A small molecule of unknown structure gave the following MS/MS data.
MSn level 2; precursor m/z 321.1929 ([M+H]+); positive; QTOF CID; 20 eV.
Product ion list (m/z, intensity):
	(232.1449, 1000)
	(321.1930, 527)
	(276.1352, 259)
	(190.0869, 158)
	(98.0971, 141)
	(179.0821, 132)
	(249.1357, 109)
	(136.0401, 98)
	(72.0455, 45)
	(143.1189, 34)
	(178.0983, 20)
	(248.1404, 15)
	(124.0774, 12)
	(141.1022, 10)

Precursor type [M+H]+; M(neutral) = 321.1929 - 1.0073 = 320.1856 Da.
Mass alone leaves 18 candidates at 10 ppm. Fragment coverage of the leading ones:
C9H24N10OS +0.3 ppm, 99%
C16H24N4O3 +2.4 ppm, 100%
C11H25ClN8O +5.1 ppm, 99%
Tied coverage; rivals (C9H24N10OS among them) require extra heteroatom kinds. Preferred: C16H24N4O3, +2.4 ppm, RDBE 7.
What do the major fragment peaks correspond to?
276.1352 C14H18N3O3+, loss of dimethylamine or ethylamine (C2H7N)
249.1357 C12H17N4O2+, loss of C4H8O
232.1449 C13H18N3O+, loss of C3H7NO2
190.0869 C11H12NO2+, loss of C5H13N3O
179.0821 C9H11N2O2+, loss of C7H14N2O
143.1189 C7H15N2O+, loss of C9H10N2O2
136.0401 C7H6NO2+, loss of C9H19N3O
98.0971 C6H12N+, loss of C10H13N3O3
72.0455 C3H6NO+, loss of C13H19N3O2
Likely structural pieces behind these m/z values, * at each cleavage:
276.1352 *C(=O)N1CCN(C(=O)c2ccn(C)c(=O)c2)C(C)(C)C1
179.0821 *CCN(*)C(=O)c1ccn(C)c(=O)c1
143.1189 *N(CC(*)(C)C)C(=O)N(C)C
136.0401 *C(=O)c1ccn(C)c(=O)c1
Hence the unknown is CN(C)C(=O)N1CCN(C(=O)c2ccn(C)c(=O)c2)C(C)(C)C1, corresponding to C16H24N4O3.
